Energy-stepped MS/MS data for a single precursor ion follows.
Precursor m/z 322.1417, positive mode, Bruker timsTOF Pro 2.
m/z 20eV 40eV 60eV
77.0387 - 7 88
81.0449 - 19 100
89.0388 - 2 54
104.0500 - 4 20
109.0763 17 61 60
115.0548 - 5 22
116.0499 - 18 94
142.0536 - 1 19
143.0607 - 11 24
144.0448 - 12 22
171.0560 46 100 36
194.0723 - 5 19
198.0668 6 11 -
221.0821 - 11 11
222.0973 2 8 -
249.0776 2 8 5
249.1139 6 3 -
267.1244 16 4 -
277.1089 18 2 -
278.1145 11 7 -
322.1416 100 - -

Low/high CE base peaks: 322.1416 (C16H16N7O+) / 81.0449 (C4H5N2+).
adduct: [M+H]+
formula: C16H15N7O
smiles: c1(=O)c2cnn(-c3ccccc3)c2nnn1Cc1nccn1CC
